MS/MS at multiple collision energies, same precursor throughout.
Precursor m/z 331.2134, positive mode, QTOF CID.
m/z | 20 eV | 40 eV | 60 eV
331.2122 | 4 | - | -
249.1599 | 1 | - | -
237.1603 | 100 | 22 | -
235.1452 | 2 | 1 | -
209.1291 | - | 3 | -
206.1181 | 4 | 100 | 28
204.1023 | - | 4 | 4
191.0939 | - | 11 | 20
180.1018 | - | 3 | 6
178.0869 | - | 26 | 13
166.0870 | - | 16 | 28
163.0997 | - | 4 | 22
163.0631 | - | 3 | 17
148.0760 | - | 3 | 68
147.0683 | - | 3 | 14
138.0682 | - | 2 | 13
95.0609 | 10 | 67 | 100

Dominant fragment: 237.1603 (C13H21N2O2+) at low energy, 95.0609 (C5H7N2+) at high energy.
Ion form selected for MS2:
[M+H]+
Composition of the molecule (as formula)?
C18H26N4O2
SMILES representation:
COc1cc(OC)cc(N2CCC(N(C)Cc3c[nH]nc3C)C2)c1
